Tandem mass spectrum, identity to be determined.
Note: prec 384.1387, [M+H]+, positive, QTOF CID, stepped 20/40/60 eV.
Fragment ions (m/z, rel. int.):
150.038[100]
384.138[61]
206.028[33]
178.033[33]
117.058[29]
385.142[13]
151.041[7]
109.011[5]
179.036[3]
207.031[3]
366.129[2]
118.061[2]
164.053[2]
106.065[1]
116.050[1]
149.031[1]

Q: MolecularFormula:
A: C20H21N3O3S
Q: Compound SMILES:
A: O=C(CN1C(=O)CSc2ccccc21)Nc1ccccc1N1CCOCC1
